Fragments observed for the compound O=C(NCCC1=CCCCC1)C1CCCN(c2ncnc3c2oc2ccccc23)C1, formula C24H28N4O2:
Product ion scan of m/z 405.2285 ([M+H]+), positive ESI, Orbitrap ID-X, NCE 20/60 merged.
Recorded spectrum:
strong (>30%): 252.1134 [C15H14N3O+] 405.2281 [C24H29N4O2+]
medium (5-30%): 67.0541 [C5H7+] 187.0503 198.0662 [C11H8N3O+] 212.0820 [C12H10N3O+] 224.0821 [C13H10N3O+] 280.1084 [C16H14N3O2+]
weak (<5%): 94.0650 [C6H8N+] 109.1011 [C8H13+] 225.0900 262.0977 [C16H12N3O+] 297.1349 [C16H17N4O2+] 309.1349 [C17H17N4O2+] 377.1971 [C22H25N4O2+]
